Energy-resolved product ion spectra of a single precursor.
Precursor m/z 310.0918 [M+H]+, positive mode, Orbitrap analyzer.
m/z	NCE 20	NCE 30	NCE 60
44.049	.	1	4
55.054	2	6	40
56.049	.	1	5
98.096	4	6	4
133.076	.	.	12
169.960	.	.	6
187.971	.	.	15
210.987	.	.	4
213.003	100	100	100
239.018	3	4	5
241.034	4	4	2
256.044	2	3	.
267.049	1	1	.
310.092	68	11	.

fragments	213.003 C8H10BrN2+, 133.076 C8H9N2+, 55.054 C4H7+
formula	C14H20BrN3
smiles	Cc1nc(N2CCN(CC3CC3)CC2)ccc1Br
name	1-(5-Bromo-6-methylpyridin-2-yl)-4-(cyclopropylmethyl)piperazine
